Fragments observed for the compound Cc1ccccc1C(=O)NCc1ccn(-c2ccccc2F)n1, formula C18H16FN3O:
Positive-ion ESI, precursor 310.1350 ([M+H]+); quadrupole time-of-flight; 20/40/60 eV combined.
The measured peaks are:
strong (>30%): 91.054 119.050 175.067
medium (5-30%): 310.135
weak (<5%): 65.039 135.048 148.056
Ion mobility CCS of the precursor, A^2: 171.4
